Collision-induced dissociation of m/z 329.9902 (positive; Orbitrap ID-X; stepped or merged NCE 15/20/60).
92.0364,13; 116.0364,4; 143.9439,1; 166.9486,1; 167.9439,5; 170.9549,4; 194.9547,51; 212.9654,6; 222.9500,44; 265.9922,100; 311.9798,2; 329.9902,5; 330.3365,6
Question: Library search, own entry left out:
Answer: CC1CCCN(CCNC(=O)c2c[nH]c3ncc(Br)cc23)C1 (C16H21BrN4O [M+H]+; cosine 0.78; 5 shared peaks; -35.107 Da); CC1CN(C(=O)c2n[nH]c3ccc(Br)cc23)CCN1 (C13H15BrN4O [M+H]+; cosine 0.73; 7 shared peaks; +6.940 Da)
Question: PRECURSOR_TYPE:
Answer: [M+H]+
Question: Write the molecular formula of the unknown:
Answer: C11H12BrN3O2S
Question: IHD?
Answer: 7
Question: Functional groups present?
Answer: amide, pyridine, pyrazole, aryl bromide
Question: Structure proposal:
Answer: C[S+]([O-])CCNC(=O)c1ccc2c(Br)cnn2c1
